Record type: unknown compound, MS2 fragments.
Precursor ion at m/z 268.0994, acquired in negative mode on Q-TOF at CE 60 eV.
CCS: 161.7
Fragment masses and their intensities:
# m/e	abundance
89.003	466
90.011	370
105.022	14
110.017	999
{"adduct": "[M-H]-", "formula": "C13H16FNO4", "groups": "carboxylic acid, amide, methoxy, benzene ring, aryl fluoride", "smiles": "COc1cc(C(=O)NCC(C)(C)C(=O)O)ccc1F"}
